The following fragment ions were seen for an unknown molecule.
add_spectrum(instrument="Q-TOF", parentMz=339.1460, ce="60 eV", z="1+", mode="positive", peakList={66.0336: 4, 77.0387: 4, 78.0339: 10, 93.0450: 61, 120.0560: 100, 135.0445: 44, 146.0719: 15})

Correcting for [M+H]+, the parent compound comes out at 339.1460 - 1.0073 = 338.1387 Da.
Formula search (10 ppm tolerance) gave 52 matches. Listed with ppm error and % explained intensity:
C11H18N10OS +0.4 ppm, 100%
C15H19FN4O4 -0.9 ppm, 100%
C16H23N2O4P -2.4 ppm, 100%
C18H18N4O3 +2.5 ppm, 100%
C17H23ClN2O3 -2.9 ppm, 100%
Tie-break: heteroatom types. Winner C18H18N4O3 (+2.5 ppm, RDBE 12); runner-up C11H18N10OS needs more element kinds.
Breaking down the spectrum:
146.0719 C8H8N3+, loss of C10H11NO3
135.0445 C8H7O2+, loss of C10H12N4O; methylenedioxybenzyl or methoxybenzoyl
120.0560 C6H6N3+, loss of C12H13NO3
78.0339 C5H4N+, loss of C13H15N3O3
77.0387 C6H5+, loss of C12H14N4O3; phenyl
66.0336 C4H4N+, loss of C14H15N3O3
The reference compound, CC(NC(=O)CCc1ccc2c(c1)OCO2)c1nnc2ccccn12, has the formula C18H18N4O3.
